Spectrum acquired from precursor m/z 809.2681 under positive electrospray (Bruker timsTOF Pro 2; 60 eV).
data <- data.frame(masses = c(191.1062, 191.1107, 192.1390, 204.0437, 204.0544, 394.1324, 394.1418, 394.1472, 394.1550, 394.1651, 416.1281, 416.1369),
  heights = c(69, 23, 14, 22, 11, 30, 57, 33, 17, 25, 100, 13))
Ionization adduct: [2M+Na]+. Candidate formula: C18H18F3N5O2. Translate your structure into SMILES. CC(C)C(Nc1ccc2nnc(C(F)(F)F)n2n1)c1ccc2c(c1)OCCO2.
